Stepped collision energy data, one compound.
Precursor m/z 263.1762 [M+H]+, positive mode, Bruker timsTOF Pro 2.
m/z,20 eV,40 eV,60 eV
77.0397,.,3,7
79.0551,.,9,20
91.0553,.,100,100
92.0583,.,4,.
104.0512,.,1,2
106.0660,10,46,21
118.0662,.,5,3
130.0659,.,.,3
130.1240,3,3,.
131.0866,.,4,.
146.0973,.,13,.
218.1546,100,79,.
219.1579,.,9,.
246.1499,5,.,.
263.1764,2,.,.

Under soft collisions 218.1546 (C14H20NO+) leads; under hard collisions 91.0553 (C7H7+) leads.
- Fragmentation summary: 218.1546 C14H20NO+, 146.0973 C10H12N+, 106.0660 C7H8N+, 91.0553 C7H7+, 79.0551 C6H7+
- Identify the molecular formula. C15H22N2O2
- Suggested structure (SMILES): CCC1CN(C(=O)C(N)c2ccccc2)CC(C)O1
